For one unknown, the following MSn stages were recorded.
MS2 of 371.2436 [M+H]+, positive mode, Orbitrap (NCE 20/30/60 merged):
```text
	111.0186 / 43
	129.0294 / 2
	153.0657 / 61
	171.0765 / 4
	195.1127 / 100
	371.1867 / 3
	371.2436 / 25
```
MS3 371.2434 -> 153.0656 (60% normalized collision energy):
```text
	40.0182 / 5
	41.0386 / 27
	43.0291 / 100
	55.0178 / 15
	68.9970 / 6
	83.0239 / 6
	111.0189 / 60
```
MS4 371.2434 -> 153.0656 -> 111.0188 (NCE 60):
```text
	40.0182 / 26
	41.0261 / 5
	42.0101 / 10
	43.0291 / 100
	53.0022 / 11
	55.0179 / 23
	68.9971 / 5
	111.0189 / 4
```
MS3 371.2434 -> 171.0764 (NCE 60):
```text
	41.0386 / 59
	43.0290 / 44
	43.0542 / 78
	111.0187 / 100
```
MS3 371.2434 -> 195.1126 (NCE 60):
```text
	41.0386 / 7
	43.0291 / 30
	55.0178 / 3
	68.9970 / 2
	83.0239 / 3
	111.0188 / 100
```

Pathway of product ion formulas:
C21H31N4O2+ -(C14H22N2)-> C7H9N2O2+ -(C3H6)-> C4H3N2O2+
C21H31N4O2+ -(C11H16N2)-> C10H15N2O2+
1. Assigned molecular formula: C21H30N4O2
2. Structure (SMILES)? c1ccccc1CN1CCN(C(=O)c2cn(CCC)nc2OCCC)CC1
